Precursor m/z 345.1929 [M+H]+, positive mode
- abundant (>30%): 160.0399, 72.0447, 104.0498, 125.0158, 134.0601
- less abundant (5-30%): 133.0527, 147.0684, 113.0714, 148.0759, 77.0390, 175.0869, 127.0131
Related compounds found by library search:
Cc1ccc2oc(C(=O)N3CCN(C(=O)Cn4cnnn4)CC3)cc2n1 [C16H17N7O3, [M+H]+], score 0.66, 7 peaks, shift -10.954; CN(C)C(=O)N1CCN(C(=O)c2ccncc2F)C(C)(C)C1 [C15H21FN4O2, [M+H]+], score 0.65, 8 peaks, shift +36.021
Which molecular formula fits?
C18H24N4O3
Annotate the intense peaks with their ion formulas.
160.0399 C9H6NO2+; 104.0498 C7H6N+; 72.0447 C3H6NO+
Structure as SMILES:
Cc1ccc2oc(C(=O)N3CCN(C(=O)N(C)C)CC3(C)C)cc2n1
Instrument:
Bruker timsTOF Pro 2
CE:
60 eV
CCS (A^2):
188.4
